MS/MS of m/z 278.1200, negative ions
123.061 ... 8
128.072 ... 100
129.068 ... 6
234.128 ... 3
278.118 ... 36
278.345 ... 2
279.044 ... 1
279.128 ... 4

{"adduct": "[M-H]-", "candidate_formulas": "C15H18FNO3 (+0.7 ppm), C8H18FN7OS (-1.7 ppm), C13H18ClN5 (+7.9 ppm); 18 CHNOPSFCl formulas within 10 ppm", "formula": "C15H18FNO3", "fragments": "234.128 C14H17FNO-, 128.072 C6H10NO2-, 123.061 C8H8F-", "neutral_losses": "CO2 (carbon dioxide) to 234.128", "smiles": "N1(C(=O)C(C)c2cccc(F)c2)CCCC(C(=O)O)C1", "instrument": "Bruker timsTOF Pro 2", "collision_energy": "20 eV", "ccs": "174.8"}
